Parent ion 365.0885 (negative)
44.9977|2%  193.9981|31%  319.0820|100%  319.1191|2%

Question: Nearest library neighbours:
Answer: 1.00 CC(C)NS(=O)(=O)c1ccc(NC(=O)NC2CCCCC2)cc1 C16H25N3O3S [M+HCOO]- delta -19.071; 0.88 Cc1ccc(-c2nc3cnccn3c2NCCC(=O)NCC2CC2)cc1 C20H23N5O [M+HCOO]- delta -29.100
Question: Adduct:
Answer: [M+HCOO]-
Question: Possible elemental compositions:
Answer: C14H16ClF3N2O (-0.1 ppm), C11H23Cl2FN2OS (+3.4 ppm), C10H17FN6OS2 (+4.3 ppm); 38 CHNOPSFCl formulas within 5 ppm
Question: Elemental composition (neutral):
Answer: C14H16ClF3N2O
Question: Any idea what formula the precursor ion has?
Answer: C15H17ClF3N2O3-
Question: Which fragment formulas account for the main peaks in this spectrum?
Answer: 319.0820 C14H15ClF3N2O-; 193.9981 C7H4ClF3N-
Question: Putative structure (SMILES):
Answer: O=C(Nc1ccc(Cl)c(C(F)(F)F)c1)NC1CCCCC1
Question: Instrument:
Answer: Orbitrap ID-X
Question: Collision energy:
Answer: NCE 20
